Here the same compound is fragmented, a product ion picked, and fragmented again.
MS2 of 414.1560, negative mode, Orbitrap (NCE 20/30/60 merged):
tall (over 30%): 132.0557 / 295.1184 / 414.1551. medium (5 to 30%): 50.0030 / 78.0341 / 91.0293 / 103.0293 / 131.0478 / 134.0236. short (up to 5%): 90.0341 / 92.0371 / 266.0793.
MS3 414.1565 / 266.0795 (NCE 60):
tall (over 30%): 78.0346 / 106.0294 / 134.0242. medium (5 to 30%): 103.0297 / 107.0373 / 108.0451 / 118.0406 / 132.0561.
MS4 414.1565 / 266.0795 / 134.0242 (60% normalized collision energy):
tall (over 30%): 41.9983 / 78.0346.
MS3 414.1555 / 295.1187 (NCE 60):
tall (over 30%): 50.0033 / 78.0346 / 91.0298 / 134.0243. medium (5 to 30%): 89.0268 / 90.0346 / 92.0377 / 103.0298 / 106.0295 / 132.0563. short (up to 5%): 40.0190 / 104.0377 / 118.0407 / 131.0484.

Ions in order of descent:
C23H20N5O3-, minus C9H10NO gives C14H10N4O2-, minus C7H6N3 gives C7H4NO2-
C23H20N5O3-, minus C7H5NO gives C16H15N4O2-
ADDUCT: [M-H]-
FORMULA: C23H21N5O3
SMILES: CCOc1ccc(NC(=O)Cc2nnc3ccc(C(=O)Nc4ccccc4)cn23)cc1
NAME: 3-{[(4-ETHOXYPHENYL)CARBAMOYL]METHYL}-N-PHENYL-[1,2,4]TRIAZOLO[4,3-A]PYRIDINE-6-CARBOXAMIDE
